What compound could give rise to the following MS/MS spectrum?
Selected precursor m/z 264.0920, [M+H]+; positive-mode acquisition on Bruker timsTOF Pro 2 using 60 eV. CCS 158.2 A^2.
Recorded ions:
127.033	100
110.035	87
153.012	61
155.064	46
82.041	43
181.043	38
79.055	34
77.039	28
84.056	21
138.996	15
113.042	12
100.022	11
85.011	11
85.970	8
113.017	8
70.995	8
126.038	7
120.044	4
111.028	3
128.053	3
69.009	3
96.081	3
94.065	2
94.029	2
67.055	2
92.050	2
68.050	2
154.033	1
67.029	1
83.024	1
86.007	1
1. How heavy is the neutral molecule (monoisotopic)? 263.0841
2. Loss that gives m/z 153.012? C5H9N3
3. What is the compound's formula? C11H13N5OS
4. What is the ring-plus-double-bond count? 8
5. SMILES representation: O=C(Nc1ccn[nH]1)Nc1nc2c(s1)CCCC2
